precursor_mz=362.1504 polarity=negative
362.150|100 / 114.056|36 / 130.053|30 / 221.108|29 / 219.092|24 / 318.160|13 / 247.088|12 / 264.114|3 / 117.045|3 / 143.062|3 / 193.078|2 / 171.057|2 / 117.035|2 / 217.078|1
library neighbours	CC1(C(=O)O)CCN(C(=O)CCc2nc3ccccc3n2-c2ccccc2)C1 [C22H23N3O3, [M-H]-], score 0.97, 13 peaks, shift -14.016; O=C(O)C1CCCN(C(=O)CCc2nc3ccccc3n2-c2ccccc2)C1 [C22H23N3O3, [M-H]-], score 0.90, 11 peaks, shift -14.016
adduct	[M-H]-
neutral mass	363.1583
candidate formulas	C21H21N3O3 (-1.7 ppm), C13H23ClFN7O2 (-2.5 ppm), C17H17N9O (+5.7 ppm), C16H21N5O5 (+9.4 ppm); 71 CHNOPSFCl formulas within 10 ppm
formula	C21H21N3O3
precursor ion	C21H20N3O3-
neutral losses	CO2 (carbon dioxide) to 318.160
rdbe	13
smiles	O=C(O)C1CCN(C(=O)CCc2nc3ccccc3n2-c2ccccc2)C1
instrument	Bruker timsTOF Pro 2
collision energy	20/40/60 eV combined
ccs	199.0
